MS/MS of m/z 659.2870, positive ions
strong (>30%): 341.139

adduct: [2M+Na]+
formula: C16H19FN4O2
precursor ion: C32H38F2N8NaO4+
fragments: 341.139 C16H19FN4NaO2+
instrument: Bruker timsTOF Pro 2
collision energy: 40 eV
ccs: 272.9
